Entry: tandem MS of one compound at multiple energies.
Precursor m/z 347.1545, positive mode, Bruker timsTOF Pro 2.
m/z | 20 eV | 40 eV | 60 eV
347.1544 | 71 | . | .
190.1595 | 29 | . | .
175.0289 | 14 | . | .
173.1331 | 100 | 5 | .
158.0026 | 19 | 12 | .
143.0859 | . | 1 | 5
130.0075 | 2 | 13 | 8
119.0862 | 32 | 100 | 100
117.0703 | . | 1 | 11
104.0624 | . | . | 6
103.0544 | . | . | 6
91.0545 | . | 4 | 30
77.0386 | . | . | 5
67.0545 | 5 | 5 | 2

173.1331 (C13H17+) dominates at low energy and 119.0862 (C9H11+) at high energy.
Adduct: [M+H]+
Formula: C17H22N4O2S
Smiles: Cc1ccc(C2(CNC(=O)CSc3n[nH]c(=O)[nH]3)CCC2)cc1C
